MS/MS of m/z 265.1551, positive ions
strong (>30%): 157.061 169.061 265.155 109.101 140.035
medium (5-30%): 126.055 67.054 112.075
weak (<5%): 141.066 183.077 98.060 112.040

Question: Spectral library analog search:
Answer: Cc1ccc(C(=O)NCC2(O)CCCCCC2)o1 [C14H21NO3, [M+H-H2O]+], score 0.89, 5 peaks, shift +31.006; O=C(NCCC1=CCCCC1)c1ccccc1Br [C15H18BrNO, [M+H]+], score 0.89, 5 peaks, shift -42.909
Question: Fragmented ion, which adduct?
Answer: [M+H-H2O]+
Question: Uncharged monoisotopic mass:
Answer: 282.1580
Question: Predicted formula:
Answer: C14H22N2O4
Question: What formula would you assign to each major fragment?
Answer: 169.061 C7H9N2O3+; 157.061 C6H9N2O3+; 141.066 C6H9N2O2+; 140.035 C6H6NO3+; 126.055 C6H8NO2+; 112.075 C6H10NO+; 109.101 C8H13+; 67.054 C5H7+
Question: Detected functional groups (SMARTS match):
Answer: amide; alcohol; methoxy
Question: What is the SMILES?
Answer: COCc1cc(C(=O)NCC(O)C2CCCCC2)no1
Question: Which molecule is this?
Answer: N-(2-cyclohexyl-2-hydroxyethyl)-5-(methoxymethyl)-1,2-oxazole-3-carboxamide
Question: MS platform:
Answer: Bruker timsTOF Pro 2
Question: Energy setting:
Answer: 20 eV
Question: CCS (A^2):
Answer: 162.2
